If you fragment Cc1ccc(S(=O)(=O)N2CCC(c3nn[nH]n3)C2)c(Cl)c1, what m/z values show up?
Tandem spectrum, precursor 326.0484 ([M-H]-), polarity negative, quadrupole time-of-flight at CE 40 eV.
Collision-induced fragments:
**+++ above 30% of base peak** 95.0372 / 188.9782 / 203.9898 / 326.0505 / 138.0775
**++ 5-30%** 136.0631 / 137.0705 / 63.9634 / 64.9704 / 110.0717 / 125.0152 / 140.0273 / 174.0330 / 77.9659 / 82.0288
**+ below 5%** 134.0060
Ion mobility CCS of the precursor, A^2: 167.0
